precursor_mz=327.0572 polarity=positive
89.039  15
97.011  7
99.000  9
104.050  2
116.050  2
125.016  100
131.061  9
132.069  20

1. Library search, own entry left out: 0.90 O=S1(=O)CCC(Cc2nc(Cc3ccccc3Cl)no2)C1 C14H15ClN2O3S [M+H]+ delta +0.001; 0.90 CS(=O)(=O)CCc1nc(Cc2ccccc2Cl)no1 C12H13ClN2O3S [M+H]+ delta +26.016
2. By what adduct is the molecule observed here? [M+H]+
3. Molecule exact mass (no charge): 326.0492
4. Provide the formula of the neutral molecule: C14H15ClN2O3S
5. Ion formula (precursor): C14H16ClN2O3S+
6. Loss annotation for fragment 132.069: C6H8ClO3S
7. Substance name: 2-({3-[(2-chlorophenyl)methyl]-1,2,4-oxadiazol-5-yl}methyl)-1lambda6-thiolane-1,1-dione
8. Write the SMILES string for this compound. O=S1(=O)CCCC1Cc1nc(Cc2ccccc2Cl)no1
9. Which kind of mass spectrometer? Bruker timsTOF Pro 2
10. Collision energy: 60 eV
11. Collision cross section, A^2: 166.3
